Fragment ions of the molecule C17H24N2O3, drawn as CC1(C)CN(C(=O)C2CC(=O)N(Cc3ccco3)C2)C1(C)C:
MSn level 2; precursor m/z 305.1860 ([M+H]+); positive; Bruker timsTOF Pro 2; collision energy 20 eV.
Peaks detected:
81.034; 100
305.187; 75
237.158; 66
258.187; 14
196.134; 13
221.093; 11
CCS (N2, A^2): 256.4
